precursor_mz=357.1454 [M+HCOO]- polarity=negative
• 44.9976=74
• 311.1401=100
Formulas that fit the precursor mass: C16H22F2N2S (+0.1 ppm), C18H20N2O3 (-0.6 ppm), C12H21N6O2P (+2.7 ppm), C11H26ClN4O2P (-3.2 ppm); 18 CHNOPSFCl formulas within 5 ppm
Chemical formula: C18H20N2O3
Precursor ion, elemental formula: C19H21N2O5-
Report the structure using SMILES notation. CC(=O)Nc1ccc(C2(C(=O)NCc3ccco3)CCC2)cc1
Identity: 1-(4-ACETAMIDOPHENYL)-N-[(FURAN-2-YL)METHYL]CYCLOBUTANE-1-CARBOXAMIDE
MS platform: Orbitrap ID-X
Which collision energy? 15% (normalized)
